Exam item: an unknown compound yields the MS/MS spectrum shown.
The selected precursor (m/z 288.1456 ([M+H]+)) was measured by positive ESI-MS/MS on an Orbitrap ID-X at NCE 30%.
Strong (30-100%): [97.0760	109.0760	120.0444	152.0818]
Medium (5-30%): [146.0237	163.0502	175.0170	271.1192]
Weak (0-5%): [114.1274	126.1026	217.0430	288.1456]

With [M+H]+ as the ion type, we get M = 288.1456 - 1.0073 = 287.1383.
Considering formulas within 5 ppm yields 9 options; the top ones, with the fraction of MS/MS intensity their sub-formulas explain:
C14H17N5O2 +0.3 ppm, 98%
C11H21ClF3N3 +2.5 ppm, 27%
C8H23Cl2N7 -3.0 ppm, 47%
C9H18ClN9 +3.3 ppm, 91%
C11H18FN5O3 -3.6 ppm, 91%
Most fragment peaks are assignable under C14H17N5O2, so it is kept (+0.3 ppm, RDBE 9).
Consistent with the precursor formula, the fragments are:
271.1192 C14H15N4O2+, loss of ammonia (H3N)
163.0502 C8H7N2O2+, loss of C6H11N3
152.0818 C7H10N3O+, loss of C7H8N2O
146.0237 C8H4NO2+, loss of C6H14N4
120.0444 C7H6NO+, loss of C7H12N4O
109.0760 C6H9N2+, loss of C8H9N3O2
97.0760 C5H9N2+, loss of C9H9N3O2
Substructure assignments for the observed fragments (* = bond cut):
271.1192 *C(=O)c1ccc(NC(=O)NCc2cc(C)nn2C)cc1
163.0502 *C(=O)Nc1ccc(C(N)=O)cc1
152.0818 *C(=O)NCc1cc(C)nn1C
146.0237 *C(=O)Nc1ccc(C(*)=O)cc1
Taken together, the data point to Cc1cc(CNC(=O)Nc2ccc(C(N)=O)cc2)n(C)n1 (C14H17N5O2).
